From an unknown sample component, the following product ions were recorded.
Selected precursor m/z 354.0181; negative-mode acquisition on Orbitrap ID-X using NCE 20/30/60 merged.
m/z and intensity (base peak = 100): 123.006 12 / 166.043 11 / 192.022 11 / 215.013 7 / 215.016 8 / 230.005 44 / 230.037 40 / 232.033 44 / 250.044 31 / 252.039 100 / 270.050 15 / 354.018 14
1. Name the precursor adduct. [M-H]-
2. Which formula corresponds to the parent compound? C13H13ClF3NO3S
3. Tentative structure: CN(C(=O)CCC(F)(F)F)C1CS(=O)(=O)c2ccc(Cl)cc21
